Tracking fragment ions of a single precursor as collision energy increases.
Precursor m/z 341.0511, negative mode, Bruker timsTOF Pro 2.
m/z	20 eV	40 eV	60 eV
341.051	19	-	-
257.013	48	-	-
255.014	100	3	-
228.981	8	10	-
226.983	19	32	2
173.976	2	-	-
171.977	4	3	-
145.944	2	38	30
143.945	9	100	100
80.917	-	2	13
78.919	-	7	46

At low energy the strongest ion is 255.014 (C10H12BrN2O-), but at high energy 143.945 (C4H3BrN-) outgrows it.
Ionized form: [M-H]-. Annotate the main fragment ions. 255.014 C10H12BrN2O-; 226.983 C8H8BrN2O-; 143.945 C4H3BrN-; 78.919 Br-. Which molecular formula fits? C14H19BrN2O3. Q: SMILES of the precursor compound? CCn1cc(Br)cc1C(=O)N(CC(C)C(=O)O)C1CC1.
